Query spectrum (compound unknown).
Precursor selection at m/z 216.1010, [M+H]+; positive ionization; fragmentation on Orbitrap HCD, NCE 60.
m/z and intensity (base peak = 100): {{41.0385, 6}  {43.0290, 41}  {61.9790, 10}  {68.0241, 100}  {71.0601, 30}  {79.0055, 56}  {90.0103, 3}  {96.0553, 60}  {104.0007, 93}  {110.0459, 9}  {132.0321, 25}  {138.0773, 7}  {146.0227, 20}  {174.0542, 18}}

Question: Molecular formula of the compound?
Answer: C8H14ClN5
Question: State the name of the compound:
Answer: atrazine
Question: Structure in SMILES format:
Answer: CCNc1nc(Cl)nc(NC(C)C)n1
